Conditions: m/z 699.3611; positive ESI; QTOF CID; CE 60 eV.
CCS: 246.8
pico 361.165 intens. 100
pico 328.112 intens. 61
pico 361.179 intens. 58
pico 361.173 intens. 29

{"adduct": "[2M+Na]+", "formula": "C18H22N6O"}
